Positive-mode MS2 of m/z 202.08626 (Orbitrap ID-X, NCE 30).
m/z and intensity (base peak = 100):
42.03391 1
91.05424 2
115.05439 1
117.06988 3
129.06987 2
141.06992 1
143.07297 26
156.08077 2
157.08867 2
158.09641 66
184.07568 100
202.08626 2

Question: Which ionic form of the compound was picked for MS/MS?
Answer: [M+H]+
Question: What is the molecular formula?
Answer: C12H11NO2
Question: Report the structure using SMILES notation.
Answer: Cn1ccc(C(=O)O)c1-c1ccccc1
